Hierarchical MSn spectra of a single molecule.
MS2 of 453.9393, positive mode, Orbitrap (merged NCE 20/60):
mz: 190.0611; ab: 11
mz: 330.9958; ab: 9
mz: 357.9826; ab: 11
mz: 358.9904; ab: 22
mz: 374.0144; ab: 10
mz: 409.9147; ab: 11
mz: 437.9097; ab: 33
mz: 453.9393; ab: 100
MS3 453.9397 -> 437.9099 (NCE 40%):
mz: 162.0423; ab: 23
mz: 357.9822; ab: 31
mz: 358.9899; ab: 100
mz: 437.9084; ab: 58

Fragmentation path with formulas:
C16H14Br2N3O3+ -(CH4)-> C15H10Br2N3O3+
- How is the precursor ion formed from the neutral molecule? [M+H]+
- MolecularFormula: C16H13Br2N3O3
- Suggested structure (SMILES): c1(Nc2ncnc3cc(OC)c(OC)cc23)cc(Br)c(O)c(Br)c1
- What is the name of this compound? WHI-P97
